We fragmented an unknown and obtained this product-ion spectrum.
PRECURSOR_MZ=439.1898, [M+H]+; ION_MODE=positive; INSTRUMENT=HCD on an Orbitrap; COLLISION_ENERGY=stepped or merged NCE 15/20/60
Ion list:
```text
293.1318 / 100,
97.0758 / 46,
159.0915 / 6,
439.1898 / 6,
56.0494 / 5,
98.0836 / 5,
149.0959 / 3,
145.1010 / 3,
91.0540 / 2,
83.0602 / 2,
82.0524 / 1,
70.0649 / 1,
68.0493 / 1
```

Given [M+H]+, one obtains M = 439.1898 - 1.0073 = 438.1825 Da.
Formula: C22H26N6O2S, -2.9 ppm, RDBE 13 (one of 97 candidates at 5 ppm).
Key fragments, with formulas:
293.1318 C15H21N2O2S+, loss of C7H6N4
98.0836 C5H10N2+, loss of C17H17N4O2S
97.0758 C5H9N2+, loss of C17H18N4O2S
56.0494 C3H6N+, loss of C19H21N5O2S
Record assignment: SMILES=O=S(=O)(c1ccc2c(c1)CCCC2)N1CCN(Cc2nnnn2-c2ccccc2)CC1; formula=C22H26N6O2S
